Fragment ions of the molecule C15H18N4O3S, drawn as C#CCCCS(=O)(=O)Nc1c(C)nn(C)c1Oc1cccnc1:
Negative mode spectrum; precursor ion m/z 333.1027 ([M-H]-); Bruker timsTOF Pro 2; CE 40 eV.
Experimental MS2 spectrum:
63.9627 (rel. 7.3) <O2S-> | 94.0303 (rel. 34.0) <C5H4NO-> | 96.0566 (rel. 7.1) <C4H6N3-> | 119.0243 (rel. 20.0) | 131.0167 (rel. 100.0) <C5H7O2S-> |
141.9964 (rel. 7.0) | 172.0180 (rel. 3.9) <C5H6N3O2S-> | 183.0671 (rel. 2.7) <C10H7N4-> | 201.0778 (rel. 4.6) <C10H9N4O-> | 203.0934 (rel. 9.0) <C10H11N4O-> |
255.0685 (rel. 5.8)
